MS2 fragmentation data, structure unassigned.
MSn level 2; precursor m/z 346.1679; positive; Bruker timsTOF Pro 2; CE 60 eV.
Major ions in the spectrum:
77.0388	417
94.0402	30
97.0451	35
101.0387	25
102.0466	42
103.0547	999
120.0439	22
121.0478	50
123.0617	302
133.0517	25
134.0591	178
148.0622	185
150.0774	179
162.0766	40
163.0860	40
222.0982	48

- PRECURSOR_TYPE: [M+H]+
- Monoisotopic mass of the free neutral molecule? 345.1601
- Give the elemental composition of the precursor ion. C17H21FN5O2+
- Empirical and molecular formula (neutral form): C17H20FN5O2
- Hydrogen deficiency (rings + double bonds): 10
- Putative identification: 2-(6-{[2-(4-fluorophenyl)ethyl](methyl)amino}-9H-purin-9-yl)propane-1,3-diol
- Identify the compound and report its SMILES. CN(CCc1ccc(F)cc1)c1ncnc2c1ncn2C(CO)CO
